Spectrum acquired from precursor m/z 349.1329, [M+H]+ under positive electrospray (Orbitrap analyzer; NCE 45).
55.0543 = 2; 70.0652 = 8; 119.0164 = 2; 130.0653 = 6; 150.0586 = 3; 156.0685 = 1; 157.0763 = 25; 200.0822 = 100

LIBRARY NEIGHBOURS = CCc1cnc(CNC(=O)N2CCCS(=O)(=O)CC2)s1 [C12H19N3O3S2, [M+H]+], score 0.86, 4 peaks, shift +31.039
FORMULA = C16H20N4O3S
FRAGMENTS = 200.0822 C11H10N3O+; 157.0763 C10H9N2+; 150.0586 C5H12NO2S+; 70.0652 C4H8N+
RDBE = 9
SMILES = CN(C(=O)NCc1ccccc1-n1ccnc1)C1CCS(=O)(=O)C1
